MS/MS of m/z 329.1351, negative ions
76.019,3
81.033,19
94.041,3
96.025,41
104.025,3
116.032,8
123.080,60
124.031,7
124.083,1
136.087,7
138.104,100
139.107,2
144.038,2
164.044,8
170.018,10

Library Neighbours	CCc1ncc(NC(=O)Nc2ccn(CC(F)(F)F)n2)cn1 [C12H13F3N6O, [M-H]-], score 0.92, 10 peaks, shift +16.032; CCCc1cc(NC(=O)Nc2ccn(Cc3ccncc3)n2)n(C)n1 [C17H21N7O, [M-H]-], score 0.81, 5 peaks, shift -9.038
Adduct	[M-H]-
Candidate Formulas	C13H17F3N6O (+2.4 ppm), C10H19ClN10O (-2.4 ppm), C12H27O8P (-6.0 ppm), C12H25ClF2N4S (-9.9 ppm); 57 CHNOPSFCl formulas within 10 ppm
Formula	C13H17F3N6O
Name	3-(1-methyl-3-propyl-1H-pyrazol-5-yl)-1-[1-(2,2,2-trifluoroethyl)-1H-pyrazol-3-yl]urea
Smiles	CCCc1cc(NC(=O)Nc2ccn(CC(F)(F)F)n2)n(C)n1
Instrument	Bruker timsTOF Pro 2
Collision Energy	40 eV
Ccs	183.2
